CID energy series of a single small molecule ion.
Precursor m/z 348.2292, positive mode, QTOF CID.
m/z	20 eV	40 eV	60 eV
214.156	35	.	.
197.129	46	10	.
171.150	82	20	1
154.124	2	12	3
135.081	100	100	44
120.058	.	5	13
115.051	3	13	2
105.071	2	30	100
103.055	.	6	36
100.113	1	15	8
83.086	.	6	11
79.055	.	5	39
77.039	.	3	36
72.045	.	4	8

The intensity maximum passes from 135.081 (C9H11O+) at low energy to 105.071 (C8H9+) at high energy.
ADDUCT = [M+H]+
FRAGMENTS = 214.156 C10H20N3O2+, 197.129 C10H17N2O2+, 171.150 C9H19N2O+, 154.124 C9H16NO+, 135.081 C9H11O+, 115.051 C4H7N2O2+, 105.071 C8H9+, 103.055 C8H7+
FORMULA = C19H29N3O3
SMILES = COc1ccccc1C(C)NC(=O)NCCC(=O)NC1CCCCC1
